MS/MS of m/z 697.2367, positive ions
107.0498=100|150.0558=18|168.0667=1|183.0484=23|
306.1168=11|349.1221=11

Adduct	[2M+H]+
Neutral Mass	348.1144
Formula	C17H20N2O4S
Fragments	183.0484 C9H11O2S+; 150.0558 C8H8NO2+; 107.0498 C7H7O+
Smiles	CCS(=O)(=O)c1ccc(CNC(=O)c2coc(CC3CC3)n2)cc1
Instrument	Bruker timsTOF Pro 2
Collision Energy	60 eV
Ccs	241.3
